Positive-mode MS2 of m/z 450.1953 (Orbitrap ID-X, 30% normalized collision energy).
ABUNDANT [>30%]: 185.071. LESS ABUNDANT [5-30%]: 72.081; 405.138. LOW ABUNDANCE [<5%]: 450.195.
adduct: [M+H]+
neutral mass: 449.1885
formula: C24H27N5O2S
groups: amide, methoxy, tertiary amine, benzene ring, pyrazole, thiazole
smiles: COc1ccc(C)c2sc(N(CCN(C)C)C(=O)c3cnn(-c4ccccc4)c3C)nc12
